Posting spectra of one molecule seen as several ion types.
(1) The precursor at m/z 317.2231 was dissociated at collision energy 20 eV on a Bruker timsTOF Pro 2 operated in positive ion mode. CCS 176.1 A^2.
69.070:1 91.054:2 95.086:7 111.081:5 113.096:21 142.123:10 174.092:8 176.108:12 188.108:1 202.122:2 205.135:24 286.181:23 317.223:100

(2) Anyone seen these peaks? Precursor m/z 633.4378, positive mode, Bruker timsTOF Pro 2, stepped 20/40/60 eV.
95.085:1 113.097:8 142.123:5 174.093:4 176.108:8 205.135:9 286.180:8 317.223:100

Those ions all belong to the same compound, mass 316.2158 from 317.2231 as [M+H]+; 316.2153 from 633.4378 as [2M+H]+.
FORMULA	C19H28N2O2
FRAGMENTS	from the [2M+H]+ precursor, 317.223 C19H29N2O2+, 286.180 C18H24NO2+, 205.135 C12H17N2O+, 176.108 C11H14NO+, 113.097 C7H13O+
SMILES	C(NC(C)C1CCOCC1)C1CC(=O)N(C)C1c1ccccc1
